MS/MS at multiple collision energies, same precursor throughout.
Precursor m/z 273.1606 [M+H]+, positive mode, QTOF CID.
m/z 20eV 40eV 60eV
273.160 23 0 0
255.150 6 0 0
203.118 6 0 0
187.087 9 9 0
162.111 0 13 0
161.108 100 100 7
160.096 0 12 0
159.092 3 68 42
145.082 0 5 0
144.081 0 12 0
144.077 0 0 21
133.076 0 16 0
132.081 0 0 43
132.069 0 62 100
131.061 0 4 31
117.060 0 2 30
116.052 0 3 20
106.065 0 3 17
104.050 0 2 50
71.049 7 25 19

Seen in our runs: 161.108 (C10H13N2+) tops the low-energy scan, 132.069 (C8H8N2+) tops the high-energy scan.
Q: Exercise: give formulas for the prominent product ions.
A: 161.108 C10H13N2+; 159.092 C10H11N2+; 144.081 C10H10N+; 132.081 C9H10N+; 132.069 C8H8N2+; 131.061 C8H7N2+; 116.052 C8H6N+; 71.049 C4H7O+
Q: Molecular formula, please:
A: C16H20N2O2
Q: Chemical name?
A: N-(1-ethyl-1H-indol-5-yl)-2-(oxolan-2-yl)acetamide
Q: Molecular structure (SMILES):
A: CCn1ccc2cc(NC(=O)CC3CCCO3)ccc21
